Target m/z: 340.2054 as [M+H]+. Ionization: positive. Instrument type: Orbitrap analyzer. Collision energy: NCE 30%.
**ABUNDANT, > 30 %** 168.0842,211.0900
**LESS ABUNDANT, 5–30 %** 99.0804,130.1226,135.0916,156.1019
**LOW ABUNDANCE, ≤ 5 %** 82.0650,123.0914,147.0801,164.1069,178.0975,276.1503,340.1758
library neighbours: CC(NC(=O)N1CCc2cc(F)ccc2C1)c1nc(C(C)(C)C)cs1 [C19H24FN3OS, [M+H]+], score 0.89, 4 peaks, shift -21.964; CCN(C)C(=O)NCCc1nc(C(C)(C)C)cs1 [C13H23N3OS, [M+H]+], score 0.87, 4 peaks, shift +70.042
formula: C17H29N3O2S
precursor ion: C17H30N3O2S+
fragments: 211.0900 C10H15N2OS+; 168.0842 C9H14NS+; 156.1019 C8H14NO2+; 135.0916 C8H11N2+; 130.1226 C7H16NO+; 99.0804 C6H11O+
smiles: CC(NC(=O)N(C)CC1CCOCC1)c1nc(C(C)(C)C)cs1
